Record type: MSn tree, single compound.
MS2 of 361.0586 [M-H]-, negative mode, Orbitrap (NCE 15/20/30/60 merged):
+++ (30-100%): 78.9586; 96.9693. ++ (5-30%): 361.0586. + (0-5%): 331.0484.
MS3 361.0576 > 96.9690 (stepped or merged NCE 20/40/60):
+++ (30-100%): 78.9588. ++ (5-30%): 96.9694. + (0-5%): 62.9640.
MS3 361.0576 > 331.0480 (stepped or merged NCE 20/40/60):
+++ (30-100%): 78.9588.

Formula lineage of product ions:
C16H14N2O6P- -(C16H12N2O2)-> H2O4P-
C16H14N2O6P- -(CH2O)-> C15H12N2O5P-
Assigned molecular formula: C16H15N2O6P
Likely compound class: Benzenoids > Benzene and substituted derivatives > Diphenylmethanes
Can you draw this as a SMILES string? c1ccccc1C1(c2ccccc2)NC(=O)N(COP(=O)(O)O)C1=O
Which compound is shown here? Fosphenytoin
